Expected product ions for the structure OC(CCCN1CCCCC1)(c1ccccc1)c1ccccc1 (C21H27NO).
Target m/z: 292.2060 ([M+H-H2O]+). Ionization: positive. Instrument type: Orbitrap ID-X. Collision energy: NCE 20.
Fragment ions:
91.054 / 10 C7H7+, 129.069 / 28 C10H9+, 207.117 / 5 C16H15+, 292.206 / 100 C21H26N+
